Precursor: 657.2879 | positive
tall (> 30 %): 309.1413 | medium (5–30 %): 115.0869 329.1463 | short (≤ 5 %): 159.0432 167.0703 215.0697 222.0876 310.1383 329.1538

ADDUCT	[2M+H]+
FORMULA	C16H19F3N2O2
FRAGMENTS	309.1413 C16H19F2N2O2+; 115.0869 C5H11N2O+
NAME	1-{3-[4-(trifluoromethyl)phenyl]butanoyl}-1,4-diazepan-5-one
SMILES	CC(CC(=O)N1CCNC(=O)CC1)c1ccc(C(F)(F)F)cc1
INSTRUMENT	Bruker timsTOF Pro 2
COLLISION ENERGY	40 eV
CCS	232.0
